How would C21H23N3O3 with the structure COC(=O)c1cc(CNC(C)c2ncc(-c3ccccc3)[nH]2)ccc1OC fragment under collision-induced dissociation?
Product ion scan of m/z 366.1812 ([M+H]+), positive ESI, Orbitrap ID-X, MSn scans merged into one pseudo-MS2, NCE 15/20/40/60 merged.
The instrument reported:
65.038,0.13 89.038,0.03[C7H5+] 90.046,0.02[C7H6+] 91.054,0.73[C7H7+] 117.057,0.13[C8H7N+] 118.065,0.61[C8H8N+] 171.092,1.00[C11H11N2+] 179.070,0.08[C10H11O3+].
